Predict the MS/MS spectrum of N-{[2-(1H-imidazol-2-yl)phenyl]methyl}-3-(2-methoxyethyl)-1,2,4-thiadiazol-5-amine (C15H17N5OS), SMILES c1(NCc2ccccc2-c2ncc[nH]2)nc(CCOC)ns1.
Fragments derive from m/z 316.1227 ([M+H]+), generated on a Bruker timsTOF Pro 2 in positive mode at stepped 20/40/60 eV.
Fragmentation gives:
103.053, 3 | 116.050, 14 | 130.066, 10 | 155.061, 3 = C10H7N2+ | 156.069, 19 = C10H8N2+ | 157.077, 100 = C10H9N2+ | 172.087, 12 = C10H10N3+ | 214.044, 6 = C11H8N3S+ | 316.123, 31 = C15H18N5OS+
Collision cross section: 170.3
